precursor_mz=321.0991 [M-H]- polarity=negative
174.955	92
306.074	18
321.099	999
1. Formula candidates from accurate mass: C17H14N4O3 (-0.7 ppm), C16H22Cl2F2 (-0.9 ppm), C12H17F3N4OS (-3.5 ppm), C14H15FN4O4 (-4.2 ppm); 33 CHNOPSFCl formulas within 5 ppm
2. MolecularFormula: C17H14N4O3
3. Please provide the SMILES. COc1cc(OC)cc(-c2nc3c4ccccc4[nH]c(=O)n3n2)c1
4. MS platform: Orbitrap ID-X
5. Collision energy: 20% (normalized)
